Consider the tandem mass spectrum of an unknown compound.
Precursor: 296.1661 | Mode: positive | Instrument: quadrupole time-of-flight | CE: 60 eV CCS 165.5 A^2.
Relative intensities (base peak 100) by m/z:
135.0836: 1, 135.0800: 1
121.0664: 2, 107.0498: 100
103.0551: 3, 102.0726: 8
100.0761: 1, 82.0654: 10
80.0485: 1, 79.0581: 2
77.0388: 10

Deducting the [M+H]+ adduct from the precursor gives 296.1661 - 1.0073 = 295.1588 Da.
Searched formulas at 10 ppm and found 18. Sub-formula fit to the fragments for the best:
C16H22FNO3 +1.5 ppm, 98%
C12H21N7S +3.1 ppm, 94%
C19H21NO2 +5.4 ppm, 92%
C16H25NO2S -6.0 ppm, 94%
C14H22ClN5 +8.3 ppm, 92%
Fragment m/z 102.0726 (C5H9FN+) is derivable from C16H22FNO3 only; C12H21N7S lacks the atoms for it.
Going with C16H22FNO3 here - most fragments fit it, +1.5 ppm off, RDBE 6.
Interpretation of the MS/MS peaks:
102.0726 C5H9FN+, loss of C11H14O3
82.0654 C5H8N+, loss of C11H15FO3
77.0388 C6H5+, loss of C10H18FNO3; phenyl
Conclusion: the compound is CCOc1ccc(CCC(=O)N2CC(F)CC2CO)cc1, formula C16H22FNO3.
